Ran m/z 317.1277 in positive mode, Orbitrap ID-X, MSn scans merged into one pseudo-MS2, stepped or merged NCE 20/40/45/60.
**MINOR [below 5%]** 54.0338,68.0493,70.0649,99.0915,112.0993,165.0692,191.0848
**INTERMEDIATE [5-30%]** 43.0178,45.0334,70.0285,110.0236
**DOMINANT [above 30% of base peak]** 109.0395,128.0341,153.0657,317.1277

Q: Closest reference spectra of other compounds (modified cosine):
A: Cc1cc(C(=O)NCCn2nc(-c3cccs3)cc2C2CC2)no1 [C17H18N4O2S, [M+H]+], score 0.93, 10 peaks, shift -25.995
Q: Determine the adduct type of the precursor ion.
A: [M+H]+
Q: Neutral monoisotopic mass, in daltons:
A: 316.1205
Q: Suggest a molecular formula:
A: C12H20N4O4S
Q: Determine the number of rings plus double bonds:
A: 5
Q: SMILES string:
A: Cc1cc(C(=O)NCCN2CCN(S(C)(=O)=O)CC2)no1
